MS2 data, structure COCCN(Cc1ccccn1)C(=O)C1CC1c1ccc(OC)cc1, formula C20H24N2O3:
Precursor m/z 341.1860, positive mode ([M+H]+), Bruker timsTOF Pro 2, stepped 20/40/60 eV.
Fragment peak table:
large, over 30%: [160.0522 [C10H8O2+], 167.1185 [C9H15N2O+], 175.0758 [C11H11O2+], 341.1863 [C20H25N2O3+]]
medium, 5 to 30%: [91.0545 [C7H7+], 92.0503 [C6H6N+], 114.0465 [C9H6+], 115.0544 [C9H7+], 131.0495 [C9H7O+], 132.0573 [C9H8O+], 135.0920 [C8H11N2+], 142.0417 [C10H6O+], 144.0571 [C10H8O+], 147.0808 [C10H11O+], 157.0652 [C11H9O+], 309.1604 [C19H21N2O2+]]
